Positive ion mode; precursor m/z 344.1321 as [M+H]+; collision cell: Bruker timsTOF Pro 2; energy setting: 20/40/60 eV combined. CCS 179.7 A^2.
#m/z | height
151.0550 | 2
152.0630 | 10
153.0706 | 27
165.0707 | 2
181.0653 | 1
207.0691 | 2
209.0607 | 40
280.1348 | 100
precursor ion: C19H22NO3S+
formula: C19H21NO3S
smiles: Cc1c(C(=O)N(C)C(C)CS(C)=O)oc2c1ccc1ccccc12
